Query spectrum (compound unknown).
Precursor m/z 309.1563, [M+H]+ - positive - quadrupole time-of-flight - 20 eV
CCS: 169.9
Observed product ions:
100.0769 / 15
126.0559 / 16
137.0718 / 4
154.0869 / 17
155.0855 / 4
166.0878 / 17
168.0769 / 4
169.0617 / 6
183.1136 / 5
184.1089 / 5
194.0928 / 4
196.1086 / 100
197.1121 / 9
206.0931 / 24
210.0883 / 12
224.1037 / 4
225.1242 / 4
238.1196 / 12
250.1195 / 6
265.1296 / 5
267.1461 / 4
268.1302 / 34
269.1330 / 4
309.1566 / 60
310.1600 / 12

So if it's [M+H]+, the molecule itself is 309.1563 - 1.0073 = 308.1490 Da.
25 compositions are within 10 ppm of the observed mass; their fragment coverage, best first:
C14H20N4O4 +1.8 ppm, 78%
C9H18F2N8O2 -9.9 ppm, 50%
C12H19F3N4O2 +9.8 ppm, 43%
C9H21ClN8O2 +4.6 ppm, 38%
m/z 265.1296 fits C12H17N4O3+ from C14H20N4O4 but has no sub-formula in C9H18F2N8O2.
Preferred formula C14H20N4O4 -- +1.8 ppm, RDBE 7, strongest fragment support.
Product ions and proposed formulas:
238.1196 C11H16N3O3+, loss of C3H5NO
206.0931 C10H12N3O2+, loss of C4H9NO2
196.1086 C9H14N3O2+, loss of C5H7NO2
166.0878 C9H12NO2+, loss of C5H9N3O2
154.0869 C8H12NO2+, loss of C6H9N3O2
126.0559 C6H8NO2+, loss of C8H13N3O2
100.0769 C5H10NO+, loss of C9H11N3O3; methylene-morpholinium
The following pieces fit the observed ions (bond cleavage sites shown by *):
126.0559 *C(=O)C1CN(C(C)=O)C1
100.0769 *C1CN(C(C)=O)C1
What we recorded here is 1-{3-[(2R,3S)-2-methyl-3-(3-methyl-1,2,4-oxadiazol-5-yl)morpholine-4-carbonyl]azetidin-1-yl}ethan-1-one, with formula C14H20N4O4 and SMILES CC(=O)N1CC(C(=O)N2CCOC(C)C2c2nc(C)no2)C1.
